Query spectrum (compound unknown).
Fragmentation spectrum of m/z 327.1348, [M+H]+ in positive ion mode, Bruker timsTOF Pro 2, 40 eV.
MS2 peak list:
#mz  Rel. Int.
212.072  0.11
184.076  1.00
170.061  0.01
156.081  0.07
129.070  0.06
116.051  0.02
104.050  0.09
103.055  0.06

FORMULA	C18H18N2O4
SMILES	O=C(O)C1CCCN1C(=O)c1nc(-c2ccccc2)oc1C1CC1
NAME	(2R)-1-(5-cyclopropyl-2-phenyl-1,3-oxazole-4-carbonyl)pyrrolidine-2-carboxylic acid
